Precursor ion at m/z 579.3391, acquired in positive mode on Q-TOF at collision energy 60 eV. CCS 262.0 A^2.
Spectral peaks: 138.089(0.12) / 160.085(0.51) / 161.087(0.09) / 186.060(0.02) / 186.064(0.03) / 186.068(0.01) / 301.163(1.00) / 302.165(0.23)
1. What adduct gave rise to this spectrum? [2M+Na]+
2. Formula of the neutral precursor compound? C14H22N4O2
3. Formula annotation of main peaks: 301.163 C14H22N4NaO2+, 186.064 C8H9N3NaO+, 160.085 C7H11N3Na+, 138.089 C6H13NNaO+
4. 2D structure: Cn1nc(NC(=O)NCC2CCCC2O)cc1C1CC1
5. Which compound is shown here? 3-(5-cyclopropyl-1-methyl-1H-pyrazol-3-yl)-1-{[(1S,2R)-2-hydroxycyclopentyl]methyl}urea
